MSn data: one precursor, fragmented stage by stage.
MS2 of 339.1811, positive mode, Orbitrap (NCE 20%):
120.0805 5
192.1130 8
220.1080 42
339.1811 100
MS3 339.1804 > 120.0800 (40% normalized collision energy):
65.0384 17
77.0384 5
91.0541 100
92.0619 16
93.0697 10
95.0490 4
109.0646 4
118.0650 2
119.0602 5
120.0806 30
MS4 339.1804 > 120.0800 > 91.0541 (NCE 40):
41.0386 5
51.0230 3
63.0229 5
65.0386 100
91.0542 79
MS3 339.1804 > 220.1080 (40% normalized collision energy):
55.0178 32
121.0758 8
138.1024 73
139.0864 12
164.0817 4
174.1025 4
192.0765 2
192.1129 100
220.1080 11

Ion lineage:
C19H23N4O2+ -(C11H13N3O2)-> C8H10N+ -(CH3N)-> C7H7+
C19H23N4O2+ -(C8H9N)-> C11H14N3O2+
{"adduct": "[M+H]+", "formula": "C19H22N4O2", "smiles": "Cc1ccc(N2CC(C(=O)Nc3c4c(nn3C)CCC4)CC2=O)cc1"}
